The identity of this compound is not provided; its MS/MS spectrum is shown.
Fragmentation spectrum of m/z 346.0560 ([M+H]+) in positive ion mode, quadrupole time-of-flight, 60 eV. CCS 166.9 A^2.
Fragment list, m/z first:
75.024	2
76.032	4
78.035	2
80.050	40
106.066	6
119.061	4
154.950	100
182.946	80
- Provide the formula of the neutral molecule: C16H16BrN3O
- Translate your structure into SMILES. O=C(c1ccccc1Br)N1CCNC(c2cccnc2)C1
